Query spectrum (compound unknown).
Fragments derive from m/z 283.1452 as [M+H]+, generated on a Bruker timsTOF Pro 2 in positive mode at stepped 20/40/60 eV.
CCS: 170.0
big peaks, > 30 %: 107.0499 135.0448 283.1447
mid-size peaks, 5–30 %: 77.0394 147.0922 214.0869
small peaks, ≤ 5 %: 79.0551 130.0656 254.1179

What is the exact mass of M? 282.1368. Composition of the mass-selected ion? C17H19N2O2+. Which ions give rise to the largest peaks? 147.0922 C9H11N2+; 135.0448 C8H7O2+; 130.0656 C9H8N+; 107.0499 C7H7O+; 77.0394 C6H5+. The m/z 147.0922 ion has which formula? C9H11N2+. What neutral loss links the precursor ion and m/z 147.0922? C8H8O2. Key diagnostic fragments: 77.0394 = phenyl. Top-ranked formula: C17H18N2O2. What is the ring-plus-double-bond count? 10. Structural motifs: carboxylic acid; tertiary amine; benzene ring; pyridine; pyrrolidine. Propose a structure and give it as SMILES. O=C(O)c1ccc(CN2CCCC2c2ccncc2)cc1.
